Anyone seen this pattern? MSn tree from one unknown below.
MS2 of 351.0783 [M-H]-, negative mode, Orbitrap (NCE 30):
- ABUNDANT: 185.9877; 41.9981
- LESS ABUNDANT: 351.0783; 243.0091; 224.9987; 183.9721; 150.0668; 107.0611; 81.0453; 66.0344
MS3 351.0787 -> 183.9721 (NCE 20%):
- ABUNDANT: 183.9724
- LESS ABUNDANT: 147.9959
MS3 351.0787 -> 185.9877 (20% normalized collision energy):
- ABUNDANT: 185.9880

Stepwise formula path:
C16H17Cl2N4O- -(C8H13N3O)-> C8H4Cl2N-
C16H17Cl2N4O- -(C8H11N3O)-> C8H6Cl2N-
Formula	C16H18Cl2N4O
Smiles	Cc1cc(C(=O)N2CCCN(c3ccc(Cl)c(Cl)c3)CC2)n[nH]1
Name	1-(3,4-dichlorophenyl)-4-(3-methyl-1H-pyrazole-5-carbonyl)-1,4-diazepane
